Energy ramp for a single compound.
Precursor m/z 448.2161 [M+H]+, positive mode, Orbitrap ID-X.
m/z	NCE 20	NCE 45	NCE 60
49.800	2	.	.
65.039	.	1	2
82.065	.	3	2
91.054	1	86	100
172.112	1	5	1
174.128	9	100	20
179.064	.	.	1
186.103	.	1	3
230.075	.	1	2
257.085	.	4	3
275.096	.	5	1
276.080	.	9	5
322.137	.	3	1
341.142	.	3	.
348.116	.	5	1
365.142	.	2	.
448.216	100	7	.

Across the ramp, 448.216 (C25H30N5OS+) is the base peak at the low end and 91.054 (C7H7+) at the high end.
fragments	174.128 C12H16N+; 91.054 C7H7+
formula	C25H29N5OS
smiles	O=C(NC1CCN(Cc2ccccc2)CC1)c1csc(-c2ccc(N3CCCC3)nc2)n1
name	N-(1-BENZYLPIPERIDIN-4-YL)-2-[6-(PYRROLIDIN-1-YL)PYRIDIN-3-YL]-1,3-THIAZOLE-4-CARBOXAMIDE
